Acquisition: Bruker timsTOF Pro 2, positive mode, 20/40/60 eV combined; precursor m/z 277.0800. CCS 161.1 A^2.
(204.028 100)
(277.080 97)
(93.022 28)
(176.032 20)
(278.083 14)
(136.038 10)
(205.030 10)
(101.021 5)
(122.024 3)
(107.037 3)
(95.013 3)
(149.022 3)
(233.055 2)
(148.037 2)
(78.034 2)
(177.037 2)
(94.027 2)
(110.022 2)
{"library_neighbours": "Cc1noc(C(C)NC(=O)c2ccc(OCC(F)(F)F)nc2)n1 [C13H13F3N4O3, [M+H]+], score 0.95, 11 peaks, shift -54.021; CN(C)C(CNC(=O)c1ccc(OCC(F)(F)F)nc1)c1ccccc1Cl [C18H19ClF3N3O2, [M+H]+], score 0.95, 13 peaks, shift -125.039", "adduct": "[M+H]+", "neutral_mass": "276.0722", "formula": "C11H11F3N2O3", "fragments": "204.028 C8H5F3NO2+, 176.032 C7H5F3NO+, 136.038 C7H6NO2+", "groups": "amide; alcohol; pyridine; trifluoromethyl", "smiles": "O=C(c1ccc(OCC(F)(F)F)nc1)N1CC(O)C1"}
